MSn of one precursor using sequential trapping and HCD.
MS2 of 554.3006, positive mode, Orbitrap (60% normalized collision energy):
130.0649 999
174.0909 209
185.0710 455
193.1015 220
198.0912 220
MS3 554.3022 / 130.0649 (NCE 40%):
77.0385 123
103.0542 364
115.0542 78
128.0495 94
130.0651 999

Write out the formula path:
C34H40N3O4+, minus C25H32N2O4 gives C9H8N+
Anyone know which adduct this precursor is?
[M+H-2H2O]+
Provide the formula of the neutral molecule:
C34H43N3O6
Identify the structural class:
Indoles
Assigned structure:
CC(=O)NC1CC(=O)C23C(=O)NC(Cc4c[nH]c5ccccc45)C2C(C)=C(C)C(O)C3C=CCC(C)C=C(C)C(O)C1O
